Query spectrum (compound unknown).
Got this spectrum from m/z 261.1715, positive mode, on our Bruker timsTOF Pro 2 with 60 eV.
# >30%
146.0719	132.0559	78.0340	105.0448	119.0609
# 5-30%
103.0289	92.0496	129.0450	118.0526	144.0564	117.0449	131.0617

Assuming [M+H]+, subtracting the adduct gives 261.1715 - 1.0073 = 260.1642 Da for the neutral.
Against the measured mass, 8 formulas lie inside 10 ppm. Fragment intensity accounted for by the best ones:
C14H20N4O +2.0 ppm, 100%
C12H25N2O2P -4.4 ppm, 42%
C13H25ClN2O -5.1 ppm, 25%
C7H17FN10 +7.9 ppm, 53%
Consensus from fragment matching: C14H20N4O (+2.0 ppm error, RDBE 7).
Fragment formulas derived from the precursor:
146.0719 C8H8N3+, loss of C6H13NO
144.0564 C8H6N3+, loss of C6H15NO
132.0559 C7H6N3+, loss of C7H15NO
129.0450 C8H5N2+, loss of C6H16N2O
119.0609 C7H7N2+, loss of C7H14N2O
118.0526 C7H6N2+, loss of C7H15N2O
105.0448 C6H5N2+, loss of C8H16N2O
103.0289 C6H3N2+, loss of C8H18N2O
78.0340 C5H4N+, loss of C9H17N3O
Fragment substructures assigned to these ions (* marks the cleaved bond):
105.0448 *c1cnccc1C#N
103.0289 *c1cnccc1C#N
78.0340 *c1ccncc1*
Verdict: 3-[4-(1-hydroxypropan-2-yl)-1,4-diazepan-1-yl]pyridine-4-carbonitrile, formula C14H20N4O, SMILES CC(CO)N1CCCN(c2cnccc2C#N)CC1.
